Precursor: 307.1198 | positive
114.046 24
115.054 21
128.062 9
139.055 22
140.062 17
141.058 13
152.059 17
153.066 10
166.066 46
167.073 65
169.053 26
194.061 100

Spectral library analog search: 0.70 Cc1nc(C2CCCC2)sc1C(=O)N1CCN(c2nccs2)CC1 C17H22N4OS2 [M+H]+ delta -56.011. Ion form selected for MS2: [M+H]+. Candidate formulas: C15H19N2O3P (-2.6 ppm), C17H14N4O2 (+2.8 ppm), C8H21Cl2FN6O (-4.1 ppm), C14H18ClF3N2 (+4.8 ppm), C12H15ClN8 (+5.6 ppm); 45 CHNOPSFCl formulas within 10 ppm. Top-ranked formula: C17H14N4O2. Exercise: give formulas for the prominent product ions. 194.061 C13H8NO+; 167.073 C12H9N+; 166.066 C12H8N+. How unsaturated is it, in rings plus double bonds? 13. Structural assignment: COc1ccc2ccccc2c1-c1cc(Cn2cncn2)on1. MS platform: Bruker timsTOF Pro 2. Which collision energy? 60 eV. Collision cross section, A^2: 181.5.
